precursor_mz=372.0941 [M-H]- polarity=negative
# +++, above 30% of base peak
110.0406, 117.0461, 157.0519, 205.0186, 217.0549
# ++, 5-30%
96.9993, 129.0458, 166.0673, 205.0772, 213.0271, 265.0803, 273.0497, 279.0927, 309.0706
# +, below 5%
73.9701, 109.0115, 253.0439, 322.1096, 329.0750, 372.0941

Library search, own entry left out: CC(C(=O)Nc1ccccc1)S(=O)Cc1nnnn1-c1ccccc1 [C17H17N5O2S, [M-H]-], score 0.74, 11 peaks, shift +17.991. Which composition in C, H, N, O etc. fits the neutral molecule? C17H16FN5O2S. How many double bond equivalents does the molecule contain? 12. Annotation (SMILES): CC(C(=O)Nc1ccccc1F)S(=O)Cc1nnnn1-c1ccccc1. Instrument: Bruker timsTOF Pro 2. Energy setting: 20 eV. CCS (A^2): 177.4.
